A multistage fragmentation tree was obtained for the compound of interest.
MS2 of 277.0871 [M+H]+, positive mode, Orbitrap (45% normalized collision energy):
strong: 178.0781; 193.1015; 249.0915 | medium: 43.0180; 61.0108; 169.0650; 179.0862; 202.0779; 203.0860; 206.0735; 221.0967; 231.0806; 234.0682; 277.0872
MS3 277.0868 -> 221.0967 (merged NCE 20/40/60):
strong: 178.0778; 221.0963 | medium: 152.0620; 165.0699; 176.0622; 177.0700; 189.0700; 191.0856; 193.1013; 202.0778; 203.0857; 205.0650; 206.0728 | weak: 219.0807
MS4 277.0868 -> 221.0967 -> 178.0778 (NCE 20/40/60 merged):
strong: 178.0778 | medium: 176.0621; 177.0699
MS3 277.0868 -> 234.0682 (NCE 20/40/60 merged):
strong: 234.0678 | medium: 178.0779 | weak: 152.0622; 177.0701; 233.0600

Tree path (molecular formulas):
C18H13O3+ -(C2O2)-> C16H13O+ -(C2H3O)-> C14H10+
C18H13O3+ -(C2H3O)-> C16H10O2+
formula	C18H12O3
class	Lipids and lipid-like molecules > Prenol lipids > Diterpenoids
smiles	Cc1coc2c1C(=O)C(=O)c1c-2ccc2c(C)cccc12
name	Tanshinone I
